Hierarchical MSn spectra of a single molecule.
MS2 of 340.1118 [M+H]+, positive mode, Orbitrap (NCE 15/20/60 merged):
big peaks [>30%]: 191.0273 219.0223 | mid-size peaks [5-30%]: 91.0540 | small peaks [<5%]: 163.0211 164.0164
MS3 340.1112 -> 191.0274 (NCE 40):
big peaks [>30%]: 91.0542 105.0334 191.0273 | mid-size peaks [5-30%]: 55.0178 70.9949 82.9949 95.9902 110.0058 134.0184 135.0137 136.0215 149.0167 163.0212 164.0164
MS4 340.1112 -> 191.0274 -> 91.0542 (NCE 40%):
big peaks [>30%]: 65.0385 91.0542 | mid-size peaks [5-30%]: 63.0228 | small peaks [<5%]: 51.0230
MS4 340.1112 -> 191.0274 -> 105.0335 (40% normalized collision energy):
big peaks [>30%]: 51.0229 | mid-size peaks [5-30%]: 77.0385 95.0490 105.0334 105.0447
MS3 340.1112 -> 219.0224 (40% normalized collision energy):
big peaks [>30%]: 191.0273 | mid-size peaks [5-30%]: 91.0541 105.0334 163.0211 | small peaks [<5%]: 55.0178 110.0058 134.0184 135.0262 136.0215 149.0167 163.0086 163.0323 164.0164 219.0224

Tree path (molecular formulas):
C18H18N3O2S+ -(C9H11NO)-> C9H7N2OS+ -(C2N2OS)-> C7H7+
C18H18N3O2S+ -(C8H11N)-> C10H7N2O2S+
Formula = C18H17N3O2S
Smiles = S(CC(=O)Nc1cc(C)cc(C)c1)c1ccc(-c2ccco2)nn1
